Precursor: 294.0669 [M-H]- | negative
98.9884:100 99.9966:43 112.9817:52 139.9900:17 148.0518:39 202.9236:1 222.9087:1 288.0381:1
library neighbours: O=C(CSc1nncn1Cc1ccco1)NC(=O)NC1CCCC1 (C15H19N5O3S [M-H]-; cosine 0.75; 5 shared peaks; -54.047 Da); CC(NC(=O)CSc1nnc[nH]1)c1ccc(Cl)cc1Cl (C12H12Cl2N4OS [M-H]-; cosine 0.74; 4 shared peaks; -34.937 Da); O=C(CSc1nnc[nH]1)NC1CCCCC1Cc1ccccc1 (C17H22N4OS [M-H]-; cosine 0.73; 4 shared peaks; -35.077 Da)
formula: C11H13N5O3S
smiles: o1cccc1Cn1cnnc1SCC(=O)NC(=O)NC
instrument: Bruker timsTOF Pro 2
collision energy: 60 eV
ccs: 183.2
